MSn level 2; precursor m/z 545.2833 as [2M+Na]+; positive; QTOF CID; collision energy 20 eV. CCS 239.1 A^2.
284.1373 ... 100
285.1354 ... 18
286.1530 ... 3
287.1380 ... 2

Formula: C14H19N3O2
Precursor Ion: C28H38N6NaO4+
